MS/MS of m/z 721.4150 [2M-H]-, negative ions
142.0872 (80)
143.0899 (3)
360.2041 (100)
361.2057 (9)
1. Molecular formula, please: C18H27N5O3
2. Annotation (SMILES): Cc1cc(CNC(=O)N2CCCC(C)(C(=O)O)C2)nc(N2CCCC2)n1
3. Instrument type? Bruker timsTOF Pro 2
4. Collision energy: stepped 20/40/60 eV
5. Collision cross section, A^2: 264.0
